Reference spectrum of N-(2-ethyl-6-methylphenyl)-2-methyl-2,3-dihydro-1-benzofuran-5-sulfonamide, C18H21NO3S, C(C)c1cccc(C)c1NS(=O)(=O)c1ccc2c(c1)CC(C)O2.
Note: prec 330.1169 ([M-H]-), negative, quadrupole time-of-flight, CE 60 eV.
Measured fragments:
strong (>30%): 133.0653 197.0278
medium (5-30%): 63.9611 121.0288 132.0086 134.0365 134.0976 149.0615
weak (<5%): 252.0687
